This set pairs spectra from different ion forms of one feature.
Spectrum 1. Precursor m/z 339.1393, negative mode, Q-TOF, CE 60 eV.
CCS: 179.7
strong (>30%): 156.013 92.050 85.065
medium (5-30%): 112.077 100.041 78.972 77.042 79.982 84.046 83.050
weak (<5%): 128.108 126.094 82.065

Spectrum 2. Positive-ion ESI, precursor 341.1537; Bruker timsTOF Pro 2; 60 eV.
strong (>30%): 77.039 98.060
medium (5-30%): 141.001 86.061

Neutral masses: 340.1466 from 339.1393 as [M-H]-, 340.1464 from 341.1537 as [M+H]+.
1. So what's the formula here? C16H24N2O4S
2. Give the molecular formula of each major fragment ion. from the [M+H]+ precursor, 141.001 C6H5O2S+, 98.060 C5H8NO+, 86.061 C4H8NO+, 77.039 C6H5+
3. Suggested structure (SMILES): C(=O)(CCNS(=O)(=O)c1ccccc1)N1CCOCC1(C)CC
